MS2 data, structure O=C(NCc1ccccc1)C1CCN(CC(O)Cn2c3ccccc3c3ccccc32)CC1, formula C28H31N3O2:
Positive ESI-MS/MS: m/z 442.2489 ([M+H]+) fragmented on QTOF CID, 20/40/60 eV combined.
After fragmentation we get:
442.249 = 88 / 335.176 = 29 / 231.150 = 5 / 206.097 = 14 / 180.081 = 100 / 126.092 = 19 / 98.097 = 10 / 91.054 = 11
CCS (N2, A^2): 210.4
